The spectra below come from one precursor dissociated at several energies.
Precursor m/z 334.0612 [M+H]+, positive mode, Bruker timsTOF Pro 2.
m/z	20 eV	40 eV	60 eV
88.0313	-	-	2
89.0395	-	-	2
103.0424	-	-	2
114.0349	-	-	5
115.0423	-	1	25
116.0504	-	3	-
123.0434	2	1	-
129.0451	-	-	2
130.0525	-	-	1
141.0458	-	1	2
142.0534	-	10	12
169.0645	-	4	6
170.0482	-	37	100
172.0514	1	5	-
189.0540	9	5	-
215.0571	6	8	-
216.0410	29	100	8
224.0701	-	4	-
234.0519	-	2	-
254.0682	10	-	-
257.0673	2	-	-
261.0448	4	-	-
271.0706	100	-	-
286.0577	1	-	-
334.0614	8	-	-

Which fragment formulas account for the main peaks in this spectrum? 271.0706 C12H9N5O3+; 254.0682 C12H8N5O2+
Proposed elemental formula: C13H11N5O4S
Suggested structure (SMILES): c1(-c2nc(CS(C)=O)no2)ccn(-c2cccc([N+](=O)[O-])c2)n1
